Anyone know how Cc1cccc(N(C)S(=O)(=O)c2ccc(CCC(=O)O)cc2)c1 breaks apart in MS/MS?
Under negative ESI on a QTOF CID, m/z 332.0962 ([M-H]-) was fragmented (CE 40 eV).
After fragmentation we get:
HIGH [> 30 %]:
120.082	167.017
MID [5–30 %]:
103.056	104.063	119.051	139.994	148.052	168.024
Ion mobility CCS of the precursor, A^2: 173.0
